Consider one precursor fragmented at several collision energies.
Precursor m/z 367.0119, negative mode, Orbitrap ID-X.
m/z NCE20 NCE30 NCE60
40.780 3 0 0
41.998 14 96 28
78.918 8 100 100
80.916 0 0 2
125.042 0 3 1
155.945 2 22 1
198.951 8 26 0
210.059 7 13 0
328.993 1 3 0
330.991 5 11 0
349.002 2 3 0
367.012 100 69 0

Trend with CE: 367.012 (C15H16BrN2O2S-) dominant early, 78.918 (Br-) dominant late.
Note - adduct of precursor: [M-H]-. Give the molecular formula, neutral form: C15H17BrN2O2S. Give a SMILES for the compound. O=C(NCCC(CCO)c1cccs1)c1cncc(Br)c1.
